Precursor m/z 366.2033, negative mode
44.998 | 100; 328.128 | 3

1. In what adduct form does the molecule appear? [M+HCOO]-
2. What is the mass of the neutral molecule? 321.2052
3. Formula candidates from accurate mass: C17H27N3O3 (-0.5 ppm), C12H28ClN7O (+2.2 ppm), C10H27N9OS (-2.6 ppm); 7 CHNOPSFCl formulas within 5 ppm
4. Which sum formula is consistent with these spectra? C17H27N3O3
5. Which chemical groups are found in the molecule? tertiary amine, urea, morpholine, furan
6. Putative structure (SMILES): O=C(NCC(c1ccco1)N1CCOCC1)NC1CCCCC1
7. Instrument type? Orbitrap ID-X
8. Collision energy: 20% (normalized)
